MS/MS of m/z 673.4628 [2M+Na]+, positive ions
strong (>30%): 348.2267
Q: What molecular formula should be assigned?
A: C17H31N3O3
Q: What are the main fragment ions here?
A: 348.2267 C17H31N3NaO3+
Q: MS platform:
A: Bruker timsTOF Pro 2
Q: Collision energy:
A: 40 eV
Q: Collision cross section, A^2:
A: 270.0
